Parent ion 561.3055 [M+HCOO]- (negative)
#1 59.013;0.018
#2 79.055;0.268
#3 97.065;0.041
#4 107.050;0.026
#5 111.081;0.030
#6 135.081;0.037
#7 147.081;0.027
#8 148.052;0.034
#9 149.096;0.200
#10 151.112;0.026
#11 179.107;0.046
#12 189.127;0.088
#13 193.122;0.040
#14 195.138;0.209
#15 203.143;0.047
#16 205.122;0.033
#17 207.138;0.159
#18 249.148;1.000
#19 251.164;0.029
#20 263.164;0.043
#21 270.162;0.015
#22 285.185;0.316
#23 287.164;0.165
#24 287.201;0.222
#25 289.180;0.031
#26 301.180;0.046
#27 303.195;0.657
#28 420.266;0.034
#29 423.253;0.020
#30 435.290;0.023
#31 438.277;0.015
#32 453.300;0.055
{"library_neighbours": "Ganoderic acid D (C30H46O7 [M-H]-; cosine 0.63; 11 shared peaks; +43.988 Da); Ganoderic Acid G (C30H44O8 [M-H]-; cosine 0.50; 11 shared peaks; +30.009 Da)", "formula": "C30H44O7", "fragments": "303.195 C19H27O3-; 287.201 C19H27O2-; 285.185 C19H25O2-; 249.148 C15H21O3-; 79.055 C6H7-", "np_class": "Terpenoids > Triterpenoids", "smiles": "CC(CC(=O)CC(C)C1CC(=O)C2(C)C3=C(C(=O)CC12C)C1(C)CCC(O)C(C)(C)C1CC3O)C(=O)O", "name": "Ganoderic acid B", "instrument": "Orbitrap ID-X", "collision_energy": "60% (normalized)"}
